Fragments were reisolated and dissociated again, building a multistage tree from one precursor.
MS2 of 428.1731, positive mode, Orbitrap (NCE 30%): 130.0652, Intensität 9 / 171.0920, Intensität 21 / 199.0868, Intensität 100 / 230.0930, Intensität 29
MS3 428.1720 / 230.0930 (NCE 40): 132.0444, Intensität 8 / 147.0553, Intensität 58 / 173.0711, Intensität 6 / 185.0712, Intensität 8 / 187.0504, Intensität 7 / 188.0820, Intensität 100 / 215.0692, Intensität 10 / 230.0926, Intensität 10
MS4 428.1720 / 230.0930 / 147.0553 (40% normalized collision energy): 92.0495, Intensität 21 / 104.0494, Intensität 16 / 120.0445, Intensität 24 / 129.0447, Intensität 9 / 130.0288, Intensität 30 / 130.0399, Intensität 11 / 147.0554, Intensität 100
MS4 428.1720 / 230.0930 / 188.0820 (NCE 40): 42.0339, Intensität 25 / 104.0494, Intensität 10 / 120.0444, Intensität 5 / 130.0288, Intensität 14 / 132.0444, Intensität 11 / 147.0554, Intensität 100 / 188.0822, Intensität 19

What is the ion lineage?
C24H22N5O3+, minus C12H10N2O gives C12H12N3O2+, minus C4H5NO gives C8H7N2O+
C24H22N5O3+, minus C12H10N2O gives C12H12N3O2+, minus C2H2O gives C10H10N3O+
Adduct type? [M+H-H2O]+. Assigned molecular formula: C24H23N5O4. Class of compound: Diazanaphthalenes / Benzodiazines. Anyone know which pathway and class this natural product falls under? Alkaloids; Anthranilic acid alkaloids; Quinazoline alkaloids. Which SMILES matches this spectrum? CC1NC2N(C1=O)c1ccccc1C2(O)CC1C(=O)NC(C)c2nc3ccccc3c(=O)n21. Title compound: Fumiquinazoline a. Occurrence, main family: Trichocomaceae.
